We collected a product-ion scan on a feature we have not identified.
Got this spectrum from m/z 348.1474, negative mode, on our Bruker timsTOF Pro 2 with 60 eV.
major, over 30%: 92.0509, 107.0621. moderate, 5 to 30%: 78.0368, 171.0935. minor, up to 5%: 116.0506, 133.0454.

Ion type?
[M-H]-
How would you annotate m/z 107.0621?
C6H7N2-
Which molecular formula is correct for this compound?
C19H19N5O2
Substructures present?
amide, urea, benzene ring, pyrazole
Report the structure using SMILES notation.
CCc1c(C(=O)Nc2cccc(NC(N)=O)c2)cnn1-c1ccccc1
